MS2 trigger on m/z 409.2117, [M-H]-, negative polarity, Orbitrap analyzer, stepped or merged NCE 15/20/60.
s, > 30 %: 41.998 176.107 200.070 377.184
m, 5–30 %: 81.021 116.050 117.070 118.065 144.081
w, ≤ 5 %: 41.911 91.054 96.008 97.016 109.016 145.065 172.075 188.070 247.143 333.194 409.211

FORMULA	C24H30N2O4
RDBE	11
GROUPS	ester; amide; methoxy; benzene ring
SMILES	COC(=O)C(Cc1ccccc1)NC(=O)CCNC(=O)c1ccc(C(C)(C)C)cc1
